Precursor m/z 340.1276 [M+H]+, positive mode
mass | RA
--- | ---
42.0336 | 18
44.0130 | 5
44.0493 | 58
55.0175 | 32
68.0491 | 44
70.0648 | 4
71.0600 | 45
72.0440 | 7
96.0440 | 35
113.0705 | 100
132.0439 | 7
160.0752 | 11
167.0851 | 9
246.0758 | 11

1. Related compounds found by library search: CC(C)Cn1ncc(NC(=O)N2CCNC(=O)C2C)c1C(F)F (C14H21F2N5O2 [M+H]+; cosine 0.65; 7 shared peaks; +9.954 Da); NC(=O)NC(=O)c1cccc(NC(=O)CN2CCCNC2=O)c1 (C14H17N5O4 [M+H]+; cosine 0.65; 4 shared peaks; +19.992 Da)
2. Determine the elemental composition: C18H17N3O4
3. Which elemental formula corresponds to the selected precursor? C18H18N3O4+
4. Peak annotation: 160.0752 C10H10NO+; 132.0439 C8H6NO+; 113.0705 C5H9N2O+; 96.0440 C5H6NO+; 71.0600 C3H7N2+; 70.0648 C4H8N+; 68.0491 C4H6N+; 44.0130 CH2NO+
5. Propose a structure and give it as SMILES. Cc1noc(NC(=O)c2c(O)c3cccc4c3n(c2=O)CCC4)c1C
6. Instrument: Orbitrap ID-X
7. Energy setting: 60% (normalized)
